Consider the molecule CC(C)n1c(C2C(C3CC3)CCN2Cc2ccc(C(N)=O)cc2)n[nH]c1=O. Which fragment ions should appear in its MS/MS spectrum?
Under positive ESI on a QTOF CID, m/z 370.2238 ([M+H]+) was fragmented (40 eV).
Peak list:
# Moderate [5-30%]
106.0659 [C7H8N+]
# Intense [>30%]
134.0608 [C8H8NO+] 243.1497 [C15H19N2O+]
